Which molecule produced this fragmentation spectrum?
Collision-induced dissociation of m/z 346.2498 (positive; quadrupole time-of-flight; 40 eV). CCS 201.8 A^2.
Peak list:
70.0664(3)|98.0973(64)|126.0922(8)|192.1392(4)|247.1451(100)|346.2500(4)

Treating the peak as [M+H]+ leaves a neutral of 346.2498 - 1.0073 = 345.2425 Da.
Searched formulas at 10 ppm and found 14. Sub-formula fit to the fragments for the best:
C13H31N9S +0.6 ppm, 100%
C20H31N3O2 +2.6 ppm, 100%
C15H32ClN7 +5.1 ppm, 100%
C13H28FN9O +7.1 ppm, 100%
The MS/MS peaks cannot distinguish C20H31N3O2 from C13H31N9S. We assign C20H31N3O2 (+2.6 ppm error, RDBE 7).
Given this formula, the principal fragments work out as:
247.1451 C14H19N2O2+, loss of C6H13N
192.1392 C12H18NO+, loss of C8H14N2O
126.0922 C7H12NO+, loss of C13H20N2O
98.0973 C6H12N+, loss of C14H20N2O2
Likely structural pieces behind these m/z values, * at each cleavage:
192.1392 *c1ccc(OC2CCN(C)CC2)cc1
126.0922 *C(=O)N1CCC(CC)C1
Output: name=3-ethyl-N-({4-[(1-methylpiperidin-4-yl)oxy]phenyl}methyl)pyrrolidine-1-carboxamide; formula=C20H31N3O2; smiles=CCC1CCN(C(=O)NCc2ccc(OC3CCN(C)CC3)cc2)C1
